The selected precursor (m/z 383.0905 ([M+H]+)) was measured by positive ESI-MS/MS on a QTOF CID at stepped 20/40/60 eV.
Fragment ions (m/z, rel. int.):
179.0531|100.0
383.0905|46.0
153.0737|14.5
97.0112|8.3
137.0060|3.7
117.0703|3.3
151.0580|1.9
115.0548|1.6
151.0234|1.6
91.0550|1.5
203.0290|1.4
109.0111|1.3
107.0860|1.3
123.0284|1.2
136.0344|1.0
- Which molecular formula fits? C17H19FN2O3S2
- Which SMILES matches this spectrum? CC1CCc2sc(C(=O)Nc3ccc(F)c(NS(C)(=O)=O)c3)cc2C1
